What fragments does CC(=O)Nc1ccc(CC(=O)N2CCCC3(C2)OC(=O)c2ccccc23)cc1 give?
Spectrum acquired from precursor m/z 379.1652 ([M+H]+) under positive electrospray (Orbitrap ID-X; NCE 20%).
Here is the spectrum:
  mass_to_charge=148.0755; int=0.07
  mass_to_charge=176.0706; int=0.05
  mass_to_charge=186.0912; int=0.33
  mass_to_charge=204.1019; int=0.30
  mass_to_charge=319.1434; int=0.03
  mass_to_charge=337.1541; int=1.00
  mass_to_charge=361.1539; int=0.34
  mass_to_charge=379.1646; int=0.15
